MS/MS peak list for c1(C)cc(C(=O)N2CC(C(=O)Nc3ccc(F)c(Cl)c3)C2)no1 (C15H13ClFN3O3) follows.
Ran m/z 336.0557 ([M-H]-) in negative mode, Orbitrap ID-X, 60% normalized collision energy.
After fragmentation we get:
M/Z	rel. int.
40.0187	78
41.0027	67
65.9978	22
82.0290	999
144.0010	37
198.0111	57
